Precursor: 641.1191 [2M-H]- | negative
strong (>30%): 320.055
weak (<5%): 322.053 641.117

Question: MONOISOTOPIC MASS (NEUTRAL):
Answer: 321.0629
Question: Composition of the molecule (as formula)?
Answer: C13H12ClN5O3
Question: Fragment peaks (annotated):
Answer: 320.055 C13H11ClN5O3-
Question: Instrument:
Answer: Bruker timsTOF Pro 2
Question: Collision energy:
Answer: 20 eV
Question: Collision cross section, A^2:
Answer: 233.0
